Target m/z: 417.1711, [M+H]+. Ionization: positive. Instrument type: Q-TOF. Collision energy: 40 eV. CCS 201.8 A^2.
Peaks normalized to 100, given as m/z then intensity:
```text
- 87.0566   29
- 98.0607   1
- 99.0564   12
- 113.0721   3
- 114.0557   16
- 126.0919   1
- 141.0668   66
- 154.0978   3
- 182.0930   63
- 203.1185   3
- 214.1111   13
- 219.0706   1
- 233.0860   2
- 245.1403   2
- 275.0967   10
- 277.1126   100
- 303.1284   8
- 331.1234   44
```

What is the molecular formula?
C19H24N6O3S
Which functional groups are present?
amide; imide; urea; thioether; benzene ring; morpholine
Inferred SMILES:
Cc1ccc(-n2c(SC(C)C(=O)N3CCNC3=O)nnc2N2CCOCC2)cc1
